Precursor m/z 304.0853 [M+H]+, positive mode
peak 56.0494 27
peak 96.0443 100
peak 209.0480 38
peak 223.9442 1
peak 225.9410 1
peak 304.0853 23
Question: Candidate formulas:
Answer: C15H14ClN3O2 (+1.9 ppm), C9H18FNO7S (-2.6 ppm), C13H10FN5O3 (+4.1 ppm), C14H19Cl2NO2 (-4.2 ppm); 24 CHNOPSFCl formulas within 5 ppm
Question: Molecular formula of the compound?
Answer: C15H14ClN3O2
Question: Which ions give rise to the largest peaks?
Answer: 209.0480 C10H10ClN2O+, 96.0443 C5H6NO+, 56.0494 C3H6N+
Question: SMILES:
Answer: O=C(Nc1ccccc1Cl)N1CC(Oc2ccncc2)C1
Question: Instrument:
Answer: Orbitrap ID-X
Question: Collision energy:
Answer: 15% (normalized)
